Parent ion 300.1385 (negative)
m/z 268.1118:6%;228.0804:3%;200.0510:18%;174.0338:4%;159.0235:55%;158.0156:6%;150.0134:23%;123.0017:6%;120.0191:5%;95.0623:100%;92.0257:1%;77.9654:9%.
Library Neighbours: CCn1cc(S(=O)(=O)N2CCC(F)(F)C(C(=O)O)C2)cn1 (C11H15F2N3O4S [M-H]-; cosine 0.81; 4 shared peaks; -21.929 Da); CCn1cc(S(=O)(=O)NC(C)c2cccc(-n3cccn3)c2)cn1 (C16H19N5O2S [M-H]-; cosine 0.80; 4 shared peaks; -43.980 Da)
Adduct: [M-H]-
Neutral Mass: 301.1460
Candidate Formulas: C13H23N3O3S (-0.8 ppm), C13H20F5NO (-2.4 ppm), C8H18F3N7O2 (-5.4 ppm), C9H19N9OS (+8.1 ppm); 30 CHNOPSFCl formulas within 10 ppm
Formula: C13H23N3O3S
Precursor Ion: C13H22N3O3S-
Fragments: 268.1118 C12H18N3O2S-, 228.0804 C9H14N3O2S-, 200.0510 C7H10N3O2S-, 174.0338 C5H8N3O2S-, 159.0235 C5H7N2O2S-, 158.0156 C5H6N2O2S-, 95.0623 C5H7N2-, 77.9654 NO2S-
Groups: methoxy, sulfonamide, pyrazole
Smiles: CCn1cc(S(=O)(=O)NC2CC(C)(OC)C2(C)C)cn1
Instrument: Bruker timsTOF Pro 2
Collision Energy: 40 eV
Ccs: 174.8
